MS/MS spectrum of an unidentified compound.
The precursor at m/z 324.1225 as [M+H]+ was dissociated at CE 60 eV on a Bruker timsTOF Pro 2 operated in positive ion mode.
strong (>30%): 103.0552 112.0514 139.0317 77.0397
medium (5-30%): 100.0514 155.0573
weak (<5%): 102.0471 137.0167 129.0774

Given [M+H]+, one obtains M = 324.1225 - 1.0073 = 323.1152 Da.
Mass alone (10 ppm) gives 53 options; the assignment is C14H18ClN5O2, error +1.0 ppm, RDBE 8.
The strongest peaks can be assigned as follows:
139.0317 C8H8Cl+, loss of C6H11N5O2
112.0514 C4H6N3O+, loss of C10H13ClN2O
103.0552 C8H7+, loss of C6H12ClN5O2
100.0514 C3H6N3O+, loss of C11H13ClN2O
77.0397 C6H5+, loss of C8H14ClN5O2; phenyl
Substructure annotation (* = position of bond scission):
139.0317 *C(C)c1cccc(Cl)c1
112.0514 *Cc1n[nH]c(=O)n1C
103.0552 *c1cccc(C(*)C)c1
100.0514 *c1n[nH]c(=O)n1C
Assigned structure CC(c1cccc(Cl)c1)N(C)C(=O)NCc1n[nH]c(=O)n1C; molecular formula C14H18ClN5O2.
